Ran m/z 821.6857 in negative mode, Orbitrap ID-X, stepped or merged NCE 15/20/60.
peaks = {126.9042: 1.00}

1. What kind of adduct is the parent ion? [M+HCOO]-
2. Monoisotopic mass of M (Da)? 776.6867
3. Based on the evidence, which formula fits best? C15H11I4NO4
4. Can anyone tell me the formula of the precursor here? C16H12I4NO6-
5. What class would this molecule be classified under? Carboxylic acids and derivatives / Amino acids, peptides, and analogues
6. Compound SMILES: NC(Cc1cc(I)c(Oc2cc(I)c(O)c(I)c2)c(I)c1)C(=O)O
7. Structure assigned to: L-thyroxine
8. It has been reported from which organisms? Homo sapiens
